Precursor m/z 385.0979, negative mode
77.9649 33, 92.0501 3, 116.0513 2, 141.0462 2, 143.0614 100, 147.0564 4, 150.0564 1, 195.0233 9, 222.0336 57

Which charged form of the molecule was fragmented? [M-H]-. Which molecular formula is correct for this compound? C18H18N4O4S. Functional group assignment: carboxylic acid; sulfonamide; benzene ring; pyridine; pyrazole. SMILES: O=C(O)C(CNS(=O)(=O)c1cnn(-c2ccccc2)c1)Cc1ccccn1. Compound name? 3-(1-phenyl-1H-pyrazole-4-sulfonamido)-2-[(pyridin-2-yl)methyl]propanoic acid. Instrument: Bruker timsTOF Pro 2. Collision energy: 40 eV. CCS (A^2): 187.5.
